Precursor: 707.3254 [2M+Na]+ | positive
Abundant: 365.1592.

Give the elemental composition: C18H22N4O3
Instrument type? Bruker timsTOF Pro 2
CE: stepped 20/40/60 eV
Collision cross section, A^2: 263.3
